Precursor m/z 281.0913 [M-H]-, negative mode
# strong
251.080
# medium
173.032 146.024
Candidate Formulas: C9H19N2O6P (+1.8 ppm), C14H13F3N2O (+2.1 ppm), C14H16F2N2S (-5.8 ppm), C7H16FN6O3P (-7.0 ppm); 32 CHNOPSFCl formulas within 10 ppm
Formula: C14H13F3N2O
Fragments: 251.080 C13H10F3N2-; 173.032 C7H4F3N2-
Neutral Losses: CH2O (formaldehyde) to 251.080
Smiles: c1ccccc1C(CO)Nc1ccc(C(F)(F)F)cn1
Instrument: Bruker timsTOF Pro 2
Collision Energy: 20 eV
Ccs: 173.0
